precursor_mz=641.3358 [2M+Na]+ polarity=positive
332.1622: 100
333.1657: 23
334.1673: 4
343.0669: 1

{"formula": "C20H23NO2", "fragments": "332.1622 C20H23NNaO2+", "rdbe": "10", "instrument": "Bruker timsTOF Pro 2", "collision_energy": "stepped 20/40/60 eV", "ccs": "259.2"}
